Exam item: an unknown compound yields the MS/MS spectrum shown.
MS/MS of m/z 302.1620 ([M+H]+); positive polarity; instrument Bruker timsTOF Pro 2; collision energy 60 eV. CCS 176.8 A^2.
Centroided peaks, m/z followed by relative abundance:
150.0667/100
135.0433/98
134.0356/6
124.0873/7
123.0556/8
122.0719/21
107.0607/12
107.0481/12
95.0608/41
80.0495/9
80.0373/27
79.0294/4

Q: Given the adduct [M+H]+, what is the neutral mass? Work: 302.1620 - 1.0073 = 301.1547 Da.
Accurate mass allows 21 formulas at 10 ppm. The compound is C15H19N5O2 (+2.8 ppm, 9 rings plus double bonds).
Formulas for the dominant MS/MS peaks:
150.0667 C7H8N3O+, loss of C8H12N2O
123.0556 C6H7N2O+, loss of C9H13N3O
122.0719 C6H8N3+, loss of C9H12N2O2
107.0607 C6H7N2+, loss of C9H13N3O2
95.0608 C5H7N2+, loss of C10H13N3O2
80.0495 C5H6N+, loss of C10H14N4O2
80.0373 C4H4N2+, loss of C11H16N3O2
The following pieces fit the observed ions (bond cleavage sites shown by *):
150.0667 *C(=O)Nc1cnc(CC)nc1
123.0556 *COC(*)c1cnn(C)c1
122.0719 *Nc1cnc(CC)nc1
107.0607 *c1cnc(CC)nc1
So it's CCc1ncc(NC(=O)C2CCOC2c2cnn(C)c2)cn1, which fits C15H19N5O2.
